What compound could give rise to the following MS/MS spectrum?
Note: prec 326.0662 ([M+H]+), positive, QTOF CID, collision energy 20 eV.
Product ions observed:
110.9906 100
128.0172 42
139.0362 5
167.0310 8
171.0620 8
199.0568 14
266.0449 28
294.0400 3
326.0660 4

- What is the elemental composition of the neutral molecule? C15H13F2NO3S
- Structure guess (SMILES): COC(=O)C(C)(NC(=O)c1cccs1)c1cc(F)ccc1F
